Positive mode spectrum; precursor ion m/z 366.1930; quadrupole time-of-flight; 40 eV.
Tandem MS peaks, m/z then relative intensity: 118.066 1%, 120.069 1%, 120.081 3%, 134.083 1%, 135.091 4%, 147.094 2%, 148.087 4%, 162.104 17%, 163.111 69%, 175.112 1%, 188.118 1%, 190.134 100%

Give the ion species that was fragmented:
[M+H]+
Elemental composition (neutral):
C20H23N5O2
2D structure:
CCc1ncc2c(n1)CN(C(C)C(=O)N1CC(=O)Nc3ccccc31)CC2
